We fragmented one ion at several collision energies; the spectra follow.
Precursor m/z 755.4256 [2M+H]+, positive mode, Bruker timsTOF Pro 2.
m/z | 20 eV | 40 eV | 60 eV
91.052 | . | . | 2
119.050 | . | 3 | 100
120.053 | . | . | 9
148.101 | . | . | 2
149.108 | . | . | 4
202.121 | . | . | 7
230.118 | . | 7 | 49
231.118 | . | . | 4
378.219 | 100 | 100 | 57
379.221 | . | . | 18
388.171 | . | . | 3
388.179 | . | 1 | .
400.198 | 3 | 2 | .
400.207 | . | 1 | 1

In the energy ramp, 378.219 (C23H28N3O2+) starts as the base peak and 119.050 (C8H7O+) ends as it.
fragments: 378.219 C23H28N3O2+; 230.118 C14H16NO2+; 119.050 C8H7O+
formula: C23H27N3O2
smiles: Cc1ccc(C(=O)N2CCCC(C(=O)N3CCCC3c3ccncc3)C2)cc1
